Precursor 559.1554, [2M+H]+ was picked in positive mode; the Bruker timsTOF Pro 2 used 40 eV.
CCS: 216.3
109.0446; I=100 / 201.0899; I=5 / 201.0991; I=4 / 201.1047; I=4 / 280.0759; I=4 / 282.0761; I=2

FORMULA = C14H14FNO2S
PRECURSOR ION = C28H29F2N2O4S2+
DIAGNOSTIC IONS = 109.0446 = fluorobenzyl
RDBE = 8
SMILES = c1ccc(F)cc1CNc1cccc(S(C)(=O)=O)c1
